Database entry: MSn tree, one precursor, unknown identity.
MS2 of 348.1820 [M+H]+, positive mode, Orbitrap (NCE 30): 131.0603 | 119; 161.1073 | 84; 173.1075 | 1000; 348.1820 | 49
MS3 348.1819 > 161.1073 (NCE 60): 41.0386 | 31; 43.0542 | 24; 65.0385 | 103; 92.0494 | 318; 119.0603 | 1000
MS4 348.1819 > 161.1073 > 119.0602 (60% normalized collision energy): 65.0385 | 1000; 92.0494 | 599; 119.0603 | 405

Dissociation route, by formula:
C20H22N5O+ -(C10H9N3O)-> C10H13N2+ -(C3H6)-> C7H7N2+
formula	C20H21N5O
smiles	CC(C)n1cnc2cc(CNC(=O)c3nn(C)c4ccccc34)ccc21
name	1-METHYL-N-{[1-(PROPAN-2-YL)-1H-1,3-BENZODIAZOL-5-YL]METHYL}-1H-INDAZOLE-3-CARBOXAMIDE
